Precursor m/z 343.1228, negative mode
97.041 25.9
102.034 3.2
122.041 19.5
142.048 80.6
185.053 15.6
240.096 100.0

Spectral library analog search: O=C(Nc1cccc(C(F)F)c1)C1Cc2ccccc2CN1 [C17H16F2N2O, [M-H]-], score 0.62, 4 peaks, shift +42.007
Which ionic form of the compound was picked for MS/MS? [M+HCOO]-
How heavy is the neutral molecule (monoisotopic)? 298.1241
Formulas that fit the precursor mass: C13H16F2N4O2 (+1.6 ppm), C8H17ClF2N8 (+4.4 ppm), C12H20F2O6 (+6.0 ppm); 30 CHNOPSFCl formulas within 10 ppm
Identify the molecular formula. C13H16F2N4O2
Exercise: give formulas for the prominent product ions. 240.096 C11H12F2N3O-, 185.053 C8H7F2N2O-, 142.048 C7H6F2N-, 122.041 C7H5FN-, 97.041 C4H5N2O-
Proper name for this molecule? 1-{1-[6-(1,1-difluoroethyl)pyridine-3-carbonyl]azetidin-3-yl}-3-methylurea
Output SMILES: C(=O)(NC)NC1CN(C(=O)c2ccc(C(C)(F)F)nc2)C1
Which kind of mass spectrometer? Bruker timsTOF Pro 2
Energy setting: 40 eV
CCS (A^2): 182.8
